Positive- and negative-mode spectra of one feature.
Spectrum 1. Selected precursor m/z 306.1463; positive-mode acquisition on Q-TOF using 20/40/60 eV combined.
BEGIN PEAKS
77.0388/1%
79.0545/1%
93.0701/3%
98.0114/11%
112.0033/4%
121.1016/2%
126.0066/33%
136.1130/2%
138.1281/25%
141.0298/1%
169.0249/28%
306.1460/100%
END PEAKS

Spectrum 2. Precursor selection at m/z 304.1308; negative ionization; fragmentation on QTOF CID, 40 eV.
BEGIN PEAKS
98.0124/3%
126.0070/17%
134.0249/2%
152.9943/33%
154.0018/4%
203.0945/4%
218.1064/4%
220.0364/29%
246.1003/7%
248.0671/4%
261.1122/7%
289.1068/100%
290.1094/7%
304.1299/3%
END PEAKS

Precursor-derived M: 305.1390 from 306.1463 as [M+H]+, 305.1381 from 304.1308 as [M-H]-.
{"formula": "C15H19N3O4", "fragments": "from the [M-H]- precursor, 289.1068 C14H15N3O4-, 246.1003 C13H14N2O3-, 220.0364 C9H6N3O4-, 152.9943 C5HN2O4-, 126.0070 C4H2N2O3-", "smiles": "COc1c(C(=O)N2CC3C4CCC(C4)C3C2)[nH]c(=O)[nH]c1=O"}
